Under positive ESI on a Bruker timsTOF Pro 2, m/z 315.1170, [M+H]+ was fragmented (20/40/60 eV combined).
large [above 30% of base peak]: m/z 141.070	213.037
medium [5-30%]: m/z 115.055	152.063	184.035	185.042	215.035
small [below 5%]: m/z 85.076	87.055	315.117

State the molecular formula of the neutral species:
C17H18N2O2S
Tentative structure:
CC(=O)NCCNC(=O)c1cc2c(s1)-c1ccccc1CC2
